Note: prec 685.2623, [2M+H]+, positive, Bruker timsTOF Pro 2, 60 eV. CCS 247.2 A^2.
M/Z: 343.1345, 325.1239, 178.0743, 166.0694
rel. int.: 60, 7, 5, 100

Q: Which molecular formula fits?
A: C16H18N6OS
Q: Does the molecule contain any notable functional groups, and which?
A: amide, thiazole, pyrimidine
Q: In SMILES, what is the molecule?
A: Cc1ccnc2nc(C(=O)NCCc3nc4c(s3)CCCC4)nn12
Q: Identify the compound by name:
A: 7-methyl-N-[2-(4,5,6,7-tetrahydro-1,3-benzothiazol-2-yl)ethyl]-[1,2,4]triazolo[1,5-a]pyrimidine-2-carboxamide
